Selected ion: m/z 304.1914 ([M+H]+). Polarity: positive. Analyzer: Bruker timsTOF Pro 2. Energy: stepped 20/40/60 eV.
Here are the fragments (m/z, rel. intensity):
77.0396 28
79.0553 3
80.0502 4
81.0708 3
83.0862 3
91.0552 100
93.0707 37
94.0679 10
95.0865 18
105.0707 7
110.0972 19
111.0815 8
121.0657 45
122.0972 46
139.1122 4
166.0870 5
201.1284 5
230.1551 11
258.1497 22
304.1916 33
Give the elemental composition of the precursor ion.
C18H26NO3+
m/z 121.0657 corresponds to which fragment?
C8H9O+
Marker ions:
77.0396 = phenyl
Assigned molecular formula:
C18H25NO3
Anyone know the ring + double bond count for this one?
7
Putative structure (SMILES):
CCOC1CC(NC(=O)COc2ccccc2C)C12CCC2
